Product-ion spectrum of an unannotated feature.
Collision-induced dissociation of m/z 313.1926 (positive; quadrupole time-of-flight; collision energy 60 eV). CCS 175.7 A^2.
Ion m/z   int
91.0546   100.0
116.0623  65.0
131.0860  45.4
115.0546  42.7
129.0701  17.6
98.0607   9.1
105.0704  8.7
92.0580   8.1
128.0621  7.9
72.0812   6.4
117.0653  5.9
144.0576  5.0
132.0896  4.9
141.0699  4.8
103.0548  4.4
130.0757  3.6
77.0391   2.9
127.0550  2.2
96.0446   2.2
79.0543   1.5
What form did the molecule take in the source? [M+H]+
Suggest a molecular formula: C19H24N2O2
Q: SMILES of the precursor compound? Cc1ccc(C=CCC(=O)NCC2CC(=O)N(C3CC3)C2)cc1
